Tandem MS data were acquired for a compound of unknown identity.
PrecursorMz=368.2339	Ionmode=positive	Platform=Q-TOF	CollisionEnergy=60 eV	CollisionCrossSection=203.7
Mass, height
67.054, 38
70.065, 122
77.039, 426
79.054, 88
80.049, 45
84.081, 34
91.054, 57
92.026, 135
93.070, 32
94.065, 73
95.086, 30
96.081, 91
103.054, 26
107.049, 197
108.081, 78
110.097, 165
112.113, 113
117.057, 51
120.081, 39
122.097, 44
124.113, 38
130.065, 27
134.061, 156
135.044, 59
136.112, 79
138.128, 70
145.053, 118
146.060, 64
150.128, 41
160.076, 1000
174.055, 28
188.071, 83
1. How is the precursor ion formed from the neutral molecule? [M+H]+
2. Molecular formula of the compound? C22H29N3O2
3. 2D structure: COc1ccc(-c2cc(CN3CCC4C(CCCN4C4CC4)C3)on2)cc1
